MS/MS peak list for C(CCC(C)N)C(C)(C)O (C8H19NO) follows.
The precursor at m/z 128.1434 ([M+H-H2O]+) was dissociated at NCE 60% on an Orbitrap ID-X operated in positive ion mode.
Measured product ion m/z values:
ProductMz,rel_int
41.0387,100
69.0700,34
55.0543,27
44.0496,12
53.0387,4
43.0543,4
67.0543,2
